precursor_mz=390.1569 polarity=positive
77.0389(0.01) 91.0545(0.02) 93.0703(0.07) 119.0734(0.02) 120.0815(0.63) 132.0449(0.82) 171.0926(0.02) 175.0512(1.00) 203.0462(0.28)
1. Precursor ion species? [M+H]+
2. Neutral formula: C21H19N5O3
3. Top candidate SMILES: O=C(Cn1c(=O)[nH]c(=O)c2ccccc21)NCc1ccc(Cn2ccnc2)cc1
4. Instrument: Bruker timsTOF Pro 2
5. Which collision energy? 40 eV
6. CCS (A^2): 180.3
